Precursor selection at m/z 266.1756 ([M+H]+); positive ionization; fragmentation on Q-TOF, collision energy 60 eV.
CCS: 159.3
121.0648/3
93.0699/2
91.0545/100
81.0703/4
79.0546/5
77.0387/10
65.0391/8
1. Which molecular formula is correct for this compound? C15H23NO3
2. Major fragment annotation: 91.0545 C7H7+; 81.0703 C6H9+; 79.0546 C6H7+; 77.0387 C6H5+; 65.0391 C5H5+
3. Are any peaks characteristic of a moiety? 91.0545 = benzyl/tropylium, 77.0387 = phenyl
4. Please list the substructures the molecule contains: alcohol; methoxy; secondary amine; benzene ring
5. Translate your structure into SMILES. C1CC(CCO)(NCc2ccccc2OC)CCO1
